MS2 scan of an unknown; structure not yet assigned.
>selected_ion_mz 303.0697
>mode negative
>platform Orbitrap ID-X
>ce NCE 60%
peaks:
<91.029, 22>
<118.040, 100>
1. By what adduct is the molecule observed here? [M-H]-
2. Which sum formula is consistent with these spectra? C14H10F2N4O2
3. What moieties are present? amide; benzene ring; imidazole
4. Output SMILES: O=C(Nc1cccc(OC(F)F)c1)c1ccc2nccn2n1
